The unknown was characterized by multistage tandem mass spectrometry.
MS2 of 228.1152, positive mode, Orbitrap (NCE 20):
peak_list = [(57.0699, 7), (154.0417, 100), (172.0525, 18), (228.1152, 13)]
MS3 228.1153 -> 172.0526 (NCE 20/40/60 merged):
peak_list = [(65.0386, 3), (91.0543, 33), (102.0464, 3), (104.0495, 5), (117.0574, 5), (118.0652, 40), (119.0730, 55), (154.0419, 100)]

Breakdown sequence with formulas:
C12H19ClNO+ -(C4H8)-> C8H11ClNO+
Question: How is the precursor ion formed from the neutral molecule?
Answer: [M+H]+
Question: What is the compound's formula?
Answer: C12H18ClNO
Question: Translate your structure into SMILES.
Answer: CC(C)(C)NCC(O)c1ccccc1Cl
